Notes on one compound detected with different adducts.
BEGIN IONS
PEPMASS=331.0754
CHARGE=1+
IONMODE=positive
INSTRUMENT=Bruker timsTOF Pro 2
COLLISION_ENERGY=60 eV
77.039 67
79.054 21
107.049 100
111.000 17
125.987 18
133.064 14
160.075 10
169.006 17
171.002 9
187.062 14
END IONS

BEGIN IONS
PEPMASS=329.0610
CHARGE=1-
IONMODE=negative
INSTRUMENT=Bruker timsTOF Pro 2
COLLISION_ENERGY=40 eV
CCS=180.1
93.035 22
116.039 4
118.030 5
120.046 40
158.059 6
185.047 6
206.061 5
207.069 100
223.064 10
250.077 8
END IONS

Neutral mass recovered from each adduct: 330.0681 from 331.0754 as [M+H]+; 330.0683 from 329.0610 as [M-H]-.
FORMULA	C16H14N2O4S
FRAGMENTS	from the [M-H]- precursor, 116.039 C7H4N2-; 93.035 C6H5O-
SMILES	CS(=O)(=O)c1ccc(-c2noc(Cc3cccc(O)c3)n2)cc1
NAME	3-{[3-(4-methanesulfonylphenyl)-1,2,4-oxadiazol-5-yl]methyl}phenol
